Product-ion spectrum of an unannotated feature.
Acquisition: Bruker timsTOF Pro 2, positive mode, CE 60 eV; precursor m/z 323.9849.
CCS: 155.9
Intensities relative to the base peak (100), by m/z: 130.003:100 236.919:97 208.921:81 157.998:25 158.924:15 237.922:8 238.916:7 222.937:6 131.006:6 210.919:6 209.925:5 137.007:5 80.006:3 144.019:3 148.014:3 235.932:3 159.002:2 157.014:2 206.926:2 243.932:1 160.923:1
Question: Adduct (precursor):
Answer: [M+H]+
Question: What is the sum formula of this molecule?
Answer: C11H9BrF3NO2
Question: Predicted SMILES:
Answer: O=C(NC1CCOC1)c1c(F)cc(Br)c(F)c1F
